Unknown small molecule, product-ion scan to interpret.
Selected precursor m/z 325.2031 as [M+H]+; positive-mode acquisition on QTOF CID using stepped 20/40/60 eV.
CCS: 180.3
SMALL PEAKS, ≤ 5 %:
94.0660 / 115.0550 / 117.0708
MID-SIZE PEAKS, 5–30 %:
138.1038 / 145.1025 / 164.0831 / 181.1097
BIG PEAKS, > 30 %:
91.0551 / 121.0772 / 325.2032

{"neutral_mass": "324.1950", "fragments": "181.1097 C8H13N4O+; 145.1025 C11H13+; 138.1038 C7H12N3+; 121.0772 C7H9N2+; 91.0551 C7H7+", "diagnostic_ions": "91.0551 = benzyl/tropylium", "formula": "C19H24N4O", "smiles": "O=C(NC1CCc2[nH]ncc2C1)NC(c1ccccc1)C1CCC1"}
